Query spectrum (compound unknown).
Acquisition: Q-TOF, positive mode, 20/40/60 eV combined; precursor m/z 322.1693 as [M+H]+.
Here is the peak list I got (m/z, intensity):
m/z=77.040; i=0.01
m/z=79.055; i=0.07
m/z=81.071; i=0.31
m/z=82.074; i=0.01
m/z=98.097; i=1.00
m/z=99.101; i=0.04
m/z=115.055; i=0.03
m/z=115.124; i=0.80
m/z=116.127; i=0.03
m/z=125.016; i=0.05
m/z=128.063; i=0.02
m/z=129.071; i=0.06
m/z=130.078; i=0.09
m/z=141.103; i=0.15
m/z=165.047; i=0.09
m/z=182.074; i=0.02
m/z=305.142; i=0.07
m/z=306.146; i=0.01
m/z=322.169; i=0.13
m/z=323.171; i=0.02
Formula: C17H24ClN3O
Smiles: NC1CCCCC1NC(=O)NC1CC(c2ccc(Cl)cc2)C1
Name: 1-[(1RS,2RS)-2-aminocyclohexyl]-3-[(1r,3r)-3-(4-chlorophenyl)cyclobutyl]urea
